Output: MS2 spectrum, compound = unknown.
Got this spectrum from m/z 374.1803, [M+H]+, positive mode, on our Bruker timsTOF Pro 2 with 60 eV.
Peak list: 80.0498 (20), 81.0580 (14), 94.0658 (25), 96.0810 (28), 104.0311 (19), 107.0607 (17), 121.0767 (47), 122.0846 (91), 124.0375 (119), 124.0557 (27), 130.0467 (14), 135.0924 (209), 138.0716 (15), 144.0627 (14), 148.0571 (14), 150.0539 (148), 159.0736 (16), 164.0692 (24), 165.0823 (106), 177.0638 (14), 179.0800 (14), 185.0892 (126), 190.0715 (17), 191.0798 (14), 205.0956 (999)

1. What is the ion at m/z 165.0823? C9H10FN2+
2. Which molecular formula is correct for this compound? C16H22F3N5O2
3. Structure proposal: Cc1nc(C(C)(C)NC(=O)C(C)c2c(C)nn(CC(F)(F)F)c2C)no1
